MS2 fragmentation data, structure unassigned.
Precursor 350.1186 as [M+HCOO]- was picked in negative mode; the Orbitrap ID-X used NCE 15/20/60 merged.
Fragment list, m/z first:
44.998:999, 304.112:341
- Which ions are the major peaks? 304.112 C15H18N3O2S-
- Formula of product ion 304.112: C15H18N3O2S-
- Neutral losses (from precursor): CH2O2 (formic acid from the adduct) to 304.112
- State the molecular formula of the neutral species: C15H19N3O2S
- Index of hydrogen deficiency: 8
- Functional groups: amide, thiophene, pyrazole
- Elucidated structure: O=C(Cc1ccsc1)Nc1cnn(CC2CCCCO2)c1
